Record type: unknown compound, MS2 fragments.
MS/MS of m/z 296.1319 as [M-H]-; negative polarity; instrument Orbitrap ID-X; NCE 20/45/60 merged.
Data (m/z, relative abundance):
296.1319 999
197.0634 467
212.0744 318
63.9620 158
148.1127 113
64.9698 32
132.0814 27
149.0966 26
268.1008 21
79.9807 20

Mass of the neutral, [M-H]- basis: 296.1319 + 1.0073 = 297.1392 Da
Mass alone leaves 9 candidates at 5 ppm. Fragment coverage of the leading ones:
C16H16FN5 +0.7 ppm, 78%
C9H24N5O2PS +1.2 ppm, 96%
C15H23NO3S -2.3 ppm, 100%
C8H20FN7O2S +2.9 ppm, 98%
C13H17F2N5O -3.2 ppm, 82%
Fragment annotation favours C15H23NO3S, with a -2.3 ppm error and RDBE of 5.
Explained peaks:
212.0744 C10H14NO2S-, loss of C5H8O
197.0634 C10H13O2S-, loss of C5H9NO
64.9698 HO2S-, loss of C15H21NO
63.9620 O2S-, loss of C15H22NO
Fragment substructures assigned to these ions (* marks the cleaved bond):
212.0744 *NS(=O)(=O)c1ccc(C(C)(C)C)cc1
197.0634 *S(=O)(=O)c1ccc(C(C)(C)C)cc1
Correct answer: CC(C)(C)c1ccc(S(=O)(=O)NCC2(O)CCC2)cc1 with formula C15H23NO3S
